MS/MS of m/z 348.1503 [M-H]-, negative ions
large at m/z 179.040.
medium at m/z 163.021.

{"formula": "C16H23N5O2S", "fragments": "179.040 C7H7N4S-", "groups": "alcohol, urea, thiophene", "smiles": "O=C(NCc1nc(-c2cccs2)n[nH]1)NC(CO)C1CCCCC1", "instrument": "Bruker timsTOF Pro 2", "collision_energy": "40 eV", "ccs": "186.1"}
